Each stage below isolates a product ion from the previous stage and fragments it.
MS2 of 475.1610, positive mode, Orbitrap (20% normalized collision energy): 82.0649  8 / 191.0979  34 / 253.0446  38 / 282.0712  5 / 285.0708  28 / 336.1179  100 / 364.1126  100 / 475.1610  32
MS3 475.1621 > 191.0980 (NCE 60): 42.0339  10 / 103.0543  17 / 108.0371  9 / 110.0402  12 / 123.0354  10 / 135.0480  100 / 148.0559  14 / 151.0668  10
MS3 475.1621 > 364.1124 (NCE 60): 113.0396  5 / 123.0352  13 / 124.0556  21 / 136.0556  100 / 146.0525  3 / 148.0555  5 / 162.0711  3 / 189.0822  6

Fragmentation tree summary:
C23H25F2N4O3S+ -(C12H13FN2O3S)-> C11H12FN2+
C23H25F2N4O3S+ -(C6H6FN)-> C17H19FN3O3S+
Ion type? [M+H]+. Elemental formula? C23H24F2N4O3S. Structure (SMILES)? c1cc(-n2nc(C)c(S(=O)(=O)N3CCC(C(=O)Nc4ccccc4F)CC3)c2C)ccc1F.
